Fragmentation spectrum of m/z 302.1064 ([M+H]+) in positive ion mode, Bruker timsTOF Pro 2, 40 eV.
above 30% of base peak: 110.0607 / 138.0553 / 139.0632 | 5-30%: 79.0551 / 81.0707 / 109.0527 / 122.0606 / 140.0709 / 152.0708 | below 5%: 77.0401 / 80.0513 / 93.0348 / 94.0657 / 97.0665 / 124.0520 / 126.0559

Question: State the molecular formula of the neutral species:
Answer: C13H19NO5S
Question: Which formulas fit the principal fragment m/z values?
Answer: 139.0632 C7H9NO2+, 138.0553 C7H8NO2+, 110.0607 C6H8NO+, 109.0527 C6H7NO+, 81.0707 C6H9+
Question: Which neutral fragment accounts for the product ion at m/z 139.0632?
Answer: C6H11O3S
Question: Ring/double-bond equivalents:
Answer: 5
Question: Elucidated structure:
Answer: COc1cc(O)cc(NS(=O)(=O)CC2CCCCO2)c1
